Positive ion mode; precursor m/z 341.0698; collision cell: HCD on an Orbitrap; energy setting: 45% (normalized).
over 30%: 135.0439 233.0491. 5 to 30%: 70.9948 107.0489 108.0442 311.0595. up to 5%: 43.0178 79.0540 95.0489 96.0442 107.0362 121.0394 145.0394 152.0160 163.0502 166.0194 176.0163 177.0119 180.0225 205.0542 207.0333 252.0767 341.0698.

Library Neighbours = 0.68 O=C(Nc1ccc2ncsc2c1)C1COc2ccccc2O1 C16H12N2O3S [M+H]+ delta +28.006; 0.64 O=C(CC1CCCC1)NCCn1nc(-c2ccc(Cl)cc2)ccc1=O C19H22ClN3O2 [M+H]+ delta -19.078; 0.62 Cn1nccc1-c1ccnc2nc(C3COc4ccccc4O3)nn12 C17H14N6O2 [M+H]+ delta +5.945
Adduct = [M+H]+
Formula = C16H12N4O3S
Fragments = 311.0595 C15H11N4O2S+, 233.0491 C10H9N4OS+, 135.0439 C8H7O2+, 107.0489 C7H7O+, 79.0540 C6H7+
Smiles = Cc1occc1-c1nnc2sc(C3COc4ccccc4O3)nn12
